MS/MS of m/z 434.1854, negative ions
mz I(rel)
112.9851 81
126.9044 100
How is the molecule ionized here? [M+Cl]-. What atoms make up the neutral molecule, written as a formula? C22H29N3O4. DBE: 10. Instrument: Orbitrap ID-X. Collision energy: NCE 20.
